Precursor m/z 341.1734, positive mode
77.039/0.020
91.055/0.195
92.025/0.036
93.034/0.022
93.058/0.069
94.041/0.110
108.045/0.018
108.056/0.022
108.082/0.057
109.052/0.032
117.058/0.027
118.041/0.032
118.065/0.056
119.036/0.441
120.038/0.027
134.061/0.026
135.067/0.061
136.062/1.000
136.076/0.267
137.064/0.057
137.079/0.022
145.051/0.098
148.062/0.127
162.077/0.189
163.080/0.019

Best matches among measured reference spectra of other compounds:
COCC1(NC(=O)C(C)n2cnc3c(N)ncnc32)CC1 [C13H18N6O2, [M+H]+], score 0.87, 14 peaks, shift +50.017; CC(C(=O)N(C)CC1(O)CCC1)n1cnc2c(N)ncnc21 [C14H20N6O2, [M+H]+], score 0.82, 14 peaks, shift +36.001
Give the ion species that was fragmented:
[M+H]+
What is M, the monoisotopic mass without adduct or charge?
340.1648
Chemical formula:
C17H20N6O2
Q: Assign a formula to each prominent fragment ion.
162.077 C7H8N5+; 136.076 C8H10NO+; 136.062 C5H6N5+; 119.036 C5H3N4+; 91.055 C7H7+
Present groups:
amide, benzene ring, imidazole, pyrimidine
Enter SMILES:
CC(C)Oc1cccc(NC(=O)C(C)n2cnc3c(N)ncnc32)c1
State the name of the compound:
2-(6-amino-9H-purin-9-yl)-N-[3-(propan-2-yloxy)phenyl]propanamide
MS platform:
Bruker timsTOF Pro 2
Which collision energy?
60 eV
Collision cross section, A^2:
193.1
